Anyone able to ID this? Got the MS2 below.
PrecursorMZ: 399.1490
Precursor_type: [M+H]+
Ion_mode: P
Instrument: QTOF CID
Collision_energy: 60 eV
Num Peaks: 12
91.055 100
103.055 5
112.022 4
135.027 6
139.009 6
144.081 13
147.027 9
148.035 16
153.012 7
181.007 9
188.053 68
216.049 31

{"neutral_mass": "398.1413", "precursor_ion": "C20H23N4O3S+", "fragments": "216.049 C12H10NOS+; 188.053 C11H10NS+; 181.007 C7H5N2O2S+; 153.012 C6H5N2OS+; 91.055 C7H7+", "formula": "C20H22N4O3S", "rdbe": "12", "groups": "amide; alcohol; benzene ring; pyrrolidine; thiazole", "smiles": "CCc1nnc(C2CC(O)CN2C(=O)c2sc(Cc3ccccc3)nc2C)o1"}
